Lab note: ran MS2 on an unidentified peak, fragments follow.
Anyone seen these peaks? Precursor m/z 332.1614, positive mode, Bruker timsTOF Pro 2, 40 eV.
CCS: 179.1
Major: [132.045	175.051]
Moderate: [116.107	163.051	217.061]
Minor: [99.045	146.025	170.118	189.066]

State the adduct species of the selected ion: [M+H]+. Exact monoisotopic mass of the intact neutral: 331.1532. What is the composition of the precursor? C17H22N3O4+. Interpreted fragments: 217.061 C11H9N2O3+, 189.066 C10H9N2O2+, 175.051 C9H7N2O2+, 170.118 C9H16NO2+, 163.051 C8H7N2O2+, 146.025 C8H4NO2+, 116.107 C6H14NO+, 99.045 C5H7O2+. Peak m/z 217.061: C11H9N2O3+. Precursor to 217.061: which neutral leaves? C6H13NO. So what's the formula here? C17H21N3O4. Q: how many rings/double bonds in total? 9. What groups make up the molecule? amide; benzene ring; morpholine; pyrimidine. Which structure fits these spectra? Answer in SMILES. CCC1CN(C(=O)CCn2c(=O)[nH]c(=O)c3ccccc32)CCO1. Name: 1-[3-(2-ethylmorpholin-4-yl)-3-oxopropyl]-1,2,3,4-tetrahydroquinazoline-2,4-dione.
